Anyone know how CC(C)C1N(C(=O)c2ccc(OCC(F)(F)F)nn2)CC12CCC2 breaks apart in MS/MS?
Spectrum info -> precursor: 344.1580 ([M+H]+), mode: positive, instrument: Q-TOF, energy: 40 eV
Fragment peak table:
205.0226 100 C7H4F3N2O2+
177.0279 60 C6H4F3N2O+
81.0711 30 C6H9+
234.0496 21 C8H7F3N3O2+
123.1176 13 C9H15+
223.0335 12
195.0382 6
79.0555 6
95.0866 5 C7H11+
95.0250 4
222.0491 4 C7H7F3N3O2+
CCS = 180.0
